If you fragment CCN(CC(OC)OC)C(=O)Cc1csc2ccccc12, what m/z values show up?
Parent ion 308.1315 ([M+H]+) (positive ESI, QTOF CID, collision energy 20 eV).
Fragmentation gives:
low abundance (up to 5%):
308.1319 [C16H22NO3S+]; 173.0423; 244.0795 [C14H14NOS+]; 203.0528 [C12H11OS+]
less abundant (5 to 30%):
102.0917 [C5H12NO+]; 216.0846 [C13H14NS+]; 147.0267 [C9H7S+]
abundant (over 30%):
276.1058 [C15H18NO2S+]
Ion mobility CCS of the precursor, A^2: 244.0
